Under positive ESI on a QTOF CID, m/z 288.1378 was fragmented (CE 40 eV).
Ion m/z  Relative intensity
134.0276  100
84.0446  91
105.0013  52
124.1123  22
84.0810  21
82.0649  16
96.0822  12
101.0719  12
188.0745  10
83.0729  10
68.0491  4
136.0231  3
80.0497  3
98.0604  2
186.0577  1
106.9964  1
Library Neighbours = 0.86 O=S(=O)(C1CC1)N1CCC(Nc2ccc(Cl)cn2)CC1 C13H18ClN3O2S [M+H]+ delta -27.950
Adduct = [M+H]+
Candidate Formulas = C12H21N3O3S (+0.6 ppm), C12H18FN3O4 (+8.3 ppm), C12H21F4NS (-8.9 ppm); 30 CHNOPSFCl formulas within 10 ppm
Formula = C12H21N3O3S
Fragments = 134.0276 C4H8NO2S+; 105.0013 C3H5O2S+; 84.0810 C5H10N+; 84.0446 C4H6NO+; 82.0649 C5H8N+
Smiles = O=C(NC1CCN(S(=O)(=O)C2CC2)CC1)N1CCC1
